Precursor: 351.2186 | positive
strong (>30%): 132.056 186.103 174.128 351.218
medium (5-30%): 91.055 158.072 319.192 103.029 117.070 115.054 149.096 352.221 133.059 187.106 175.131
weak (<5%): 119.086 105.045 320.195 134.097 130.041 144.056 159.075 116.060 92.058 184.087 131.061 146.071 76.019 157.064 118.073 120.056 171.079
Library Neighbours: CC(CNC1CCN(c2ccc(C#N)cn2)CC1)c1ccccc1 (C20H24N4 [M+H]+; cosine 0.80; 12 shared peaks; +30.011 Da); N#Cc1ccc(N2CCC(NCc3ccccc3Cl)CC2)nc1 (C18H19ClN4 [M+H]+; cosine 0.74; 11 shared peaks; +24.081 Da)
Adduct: [M+H]+
Formula: C21H26N4O
Diagnostic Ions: 91.055 = benzyl/tropylium
Smiles: COC(c1ccccc1)C(C)NC1CCN(c2ccc(C#N)cn2)CC1
Name: 6-{4-[(1-methoxy-1-phenylpropan-2-yl)amino]piperidin-1-yl}pyridine-3-carbonitrile
Instrument: Bruker timsTOF Pro 2
Collision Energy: 20/40/60 eV combined
Ccs: 188.6
